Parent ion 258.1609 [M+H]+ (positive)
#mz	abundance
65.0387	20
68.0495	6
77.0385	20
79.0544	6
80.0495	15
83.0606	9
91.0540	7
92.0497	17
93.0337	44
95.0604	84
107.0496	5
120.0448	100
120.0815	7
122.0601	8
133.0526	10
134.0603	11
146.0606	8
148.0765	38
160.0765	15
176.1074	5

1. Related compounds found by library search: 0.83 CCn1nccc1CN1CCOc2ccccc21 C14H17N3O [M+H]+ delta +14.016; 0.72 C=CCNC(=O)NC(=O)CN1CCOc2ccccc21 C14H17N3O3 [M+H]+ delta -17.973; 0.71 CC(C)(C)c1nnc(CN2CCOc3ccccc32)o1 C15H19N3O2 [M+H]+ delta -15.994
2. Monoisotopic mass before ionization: 257.1528
3. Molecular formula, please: C15H19N3O
4. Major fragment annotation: 148.0765 C9H10NO+, 120.0448 C7H6NO+, 95.0604 C5H7N2+, 93.0337 C6H5O+, 92.0497 C6H6N+, 80.0495 C5H6N+, 77.0385 C6H5+, 65.0387 C5H5+
5. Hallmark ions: 77.0385 = phenyl
6. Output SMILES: C(c1ccnn1C)N1CC(C)(C)Oc2ccccc21
7. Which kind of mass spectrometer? Bruker timsTOF Pro 2
8. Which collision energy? 60 eV
9. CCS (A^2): 163.7
